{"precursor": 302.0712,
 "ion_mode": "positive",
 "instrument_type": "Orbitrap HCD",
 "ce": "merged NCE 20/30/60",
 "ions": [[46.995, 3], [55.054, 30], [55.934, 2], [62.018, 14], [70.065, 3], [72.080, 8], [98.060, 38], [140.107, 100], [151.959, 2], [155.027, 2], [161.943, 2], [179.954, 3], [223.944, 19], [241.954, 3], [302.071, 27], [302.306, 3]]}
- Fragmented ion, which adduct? [M+H]+
- So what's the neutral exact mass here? 301.0636
- Formula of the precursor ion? C14H18Cl2NO2+
- Can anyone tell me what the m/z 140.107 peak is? C8H14NO+
- How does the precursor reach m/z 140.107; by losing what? C6H4Cl2O
- Diagnostic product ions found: 70.065 = pyrrolinium (proline/pyrrolidine immonium)
- Elemental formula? C14H17Cl2NO2
- Structural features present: amide; benzene ring; pyrrolidine; aryl chloride
- SMILES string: O=C(CCCOc1ccc(Cl)cc1Cl)N1CCCC1
